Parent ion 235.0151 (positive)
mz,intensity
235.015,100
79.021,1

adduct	[M+H]+
formula	C8H5F3N2OS
instrument	Orbitrap ID-X
collision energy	NCE 20%
